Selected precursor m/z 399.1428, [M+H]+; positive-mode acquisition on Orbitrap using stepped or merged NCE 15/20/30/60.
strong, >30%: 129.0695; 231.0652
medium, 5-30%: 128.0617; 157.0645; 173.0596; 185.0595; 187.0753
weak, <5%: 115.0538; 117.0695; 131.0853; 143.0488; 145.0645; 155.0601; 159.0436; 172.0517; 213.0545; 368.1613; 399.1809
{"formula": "C22H22O7", "class": "Lignans, neolignans and related compounds / Lignan lactones", "np_class": "Shikimates and Phenylpropanoids > Lignans > Arylnaphthalene and aryltetralin lignans", "name": "Deoxypodophyllotoxin", "smiles": "COc1cc(C2c3cc4c(cc3CC3COC(=O)C32)OCO4)cc(OC)c1OC"}
